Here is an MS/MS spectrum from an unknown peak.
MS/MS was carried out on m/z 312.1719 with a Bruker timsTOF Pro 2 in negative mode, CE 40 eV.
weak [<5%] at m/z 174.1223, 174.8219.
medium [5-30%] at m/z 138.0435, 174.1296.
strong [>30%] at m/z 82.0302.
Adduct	[M-H]-
Formula	C18H23N3O2
Smiles	Cc1cc(CNC(=O)C(c2cccnc2)C2CCCCC2)no1
